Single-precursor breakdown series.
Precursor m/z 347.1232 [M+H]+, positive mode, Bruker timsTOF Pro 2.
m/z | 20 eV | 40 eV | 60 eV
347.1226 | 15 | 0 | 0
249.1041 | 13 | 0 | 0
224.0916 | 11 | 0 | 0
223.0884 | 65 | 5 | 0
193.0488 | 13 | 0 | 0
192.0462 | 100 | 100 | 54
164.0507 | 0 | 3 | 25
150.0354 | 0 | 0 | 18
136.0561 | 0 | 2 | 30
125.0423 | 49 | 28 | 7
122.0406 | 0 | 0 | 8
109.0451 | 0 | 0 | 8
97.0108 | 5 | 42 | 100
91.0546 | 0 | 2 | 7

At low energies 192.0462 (C10H7FNO2+) dominates the spectrum; 97.0108 (C5H5S+) does so at high energies.
fragments	249.1041 C13H14FN2O2+, 223.0884 C11H12FN2O2+, 192.0462 C10H7FNO2+, 164.0507 C9H7FNO+, 150.0354 C8H5FNO+, 136.0561 C8H7FN+, 125.0423 C7H9S+, 97.0108 C5H5S+
formula	C18H19FN2O2S
smiles	CN(C(=O)c1cc2c(cc1F)NC(=O)CC2)C(C)Cc1cccs1
